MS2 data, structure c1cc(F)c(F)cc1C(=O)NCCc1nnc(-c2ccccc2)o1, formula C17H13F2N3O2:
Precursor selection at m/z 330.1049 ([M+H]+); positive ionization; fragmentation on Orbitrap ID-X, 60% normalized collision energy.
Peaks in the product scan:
55.018 14
77.038 8
95.049 38
104.049 71
105.033 69
118.065 27
119.060 60
130.065 41
141.015 78
141.026 29
145.076 62
173.071 100
